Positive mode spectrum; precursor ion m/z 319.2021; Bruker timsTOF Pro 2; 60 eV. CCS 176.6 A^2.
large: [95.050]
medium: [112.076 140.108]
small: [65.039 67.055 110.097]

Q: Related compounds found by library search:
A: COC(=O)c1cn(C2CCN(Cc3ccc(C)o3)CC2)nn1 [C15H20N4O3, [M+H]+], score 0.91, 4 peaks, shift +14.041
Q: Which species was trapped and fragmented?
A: [M+H]+
Q: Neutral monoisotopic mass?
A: 318.1943
Q: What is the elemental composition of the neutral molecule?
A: C18H26N2O3
Q: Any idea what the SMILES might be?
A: Cc1ccc(CN(C(=O)CN2CCOC3CCCC32)C2CC2)o1
Q: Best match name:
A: N-cyclopropyl-N-[(5-methylfuran-2-yl)methyl]-2-{octahydrocyclopenta[b][1,4]oxazin-4-yl}acetamide
